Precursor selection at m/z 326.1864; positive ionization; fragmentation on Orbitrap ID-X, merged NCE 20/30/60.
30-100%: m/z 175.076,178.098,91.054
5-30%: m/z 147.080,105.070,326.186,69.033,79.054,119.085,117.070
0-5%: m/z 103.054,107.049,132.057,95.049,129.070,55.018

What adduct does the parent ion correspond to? [M+H]+
Neutral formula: C19H23N3O2
Candidate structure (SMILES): O=C(c1cc(C2CC2)oc1C1CC1)N1CCCC(c2ccn[nH]2)C1
